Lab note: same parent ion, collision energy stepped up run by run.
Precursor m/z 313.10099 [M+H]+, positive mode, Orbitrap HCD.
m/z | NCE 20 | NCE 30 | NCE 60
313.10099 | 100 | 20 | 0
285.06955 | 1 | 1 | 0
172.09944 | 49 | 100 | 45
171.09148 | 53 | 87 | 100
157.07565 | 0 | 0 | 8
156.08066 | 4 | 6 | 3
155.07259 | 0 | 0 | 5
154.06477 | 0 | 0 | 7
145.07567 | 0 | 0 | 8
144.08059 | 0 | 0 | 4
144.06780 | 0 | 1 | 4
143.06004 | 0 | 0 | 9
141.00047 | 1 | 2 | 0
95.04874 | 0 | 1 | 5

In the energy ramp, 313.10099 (C17H17N2O2S+) starts as the base peak and 171.09148 (C11H11N2+) ends as it.
Question: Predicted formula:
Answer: C17H16N2O2S
Question: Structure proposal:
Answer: Nc1cccc2c1c1c(n2S(=O)(=O)c2ccccc2)CCC1
